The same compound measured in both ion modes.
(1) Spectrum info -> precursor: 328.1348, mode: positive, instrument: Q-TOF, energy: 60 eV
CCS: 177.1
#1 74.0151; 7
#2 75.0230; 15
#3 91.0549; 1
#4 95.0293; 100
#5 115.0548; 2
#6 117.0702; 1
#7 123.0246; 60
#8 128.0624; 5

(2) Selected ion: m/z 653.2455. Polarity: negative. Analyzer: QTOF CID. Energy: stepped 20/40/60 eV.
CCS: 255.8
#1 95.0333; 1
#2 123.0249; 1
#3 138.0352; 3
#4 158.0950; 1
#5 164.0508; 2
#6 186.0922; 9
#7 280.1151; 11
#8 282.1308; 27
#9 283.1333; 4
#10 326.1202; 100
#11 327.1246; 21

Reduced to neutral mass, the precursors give 327.1275 from 328.1348 as [M+H]+, 327.1264 from 653.2455 as [2M-H]-.
Question: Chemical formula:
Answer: C19H18FNO3
Question: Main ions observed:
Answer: from the [M+H]+ precursor, 128.0624 C10H8+; 123.0246 C7H4FO+; 95.0293 C6H4F+; 75.0230 C6H3+; 74.0151 C6H2+
Question: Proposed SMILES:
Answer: O=C(O)c1ccccc1C1CCN(C(=O)c2ccc(F)cc2)CC1
Question: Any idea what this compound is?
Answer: 2-[1-(4-fluorobenzoyl)piperidin-4-yl]benzoic acid
